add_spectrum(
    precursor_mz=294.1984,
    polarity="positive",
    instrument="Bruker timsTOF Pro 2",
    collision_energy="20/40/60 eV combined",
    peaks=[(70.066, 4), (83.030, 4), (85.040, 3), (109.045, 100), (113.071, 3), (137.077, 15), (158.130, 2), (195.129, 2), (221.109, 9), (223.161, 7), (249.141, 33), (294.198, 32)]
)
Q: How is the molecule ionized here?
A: [M+H]+
Q: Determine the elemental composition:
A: C16H24FN3O
Q: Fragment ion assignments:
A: 249.141 C14H18FN2O+, 223.161 C13H20FN2+, 221.109 C12H14FN2O+, 137.077 C9H10F+, 109.045 C7H6F+, 70.066 C4H8N+
Q: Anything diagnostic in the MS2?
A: 109.045 = fluorobenzyl; 70.066 = pyrrolinium (proline/pyrrolidine immonium)
Q: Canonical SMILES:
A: CCNC(=O)N1CCC(NCC(C)c2ccc(F)cc2)C1
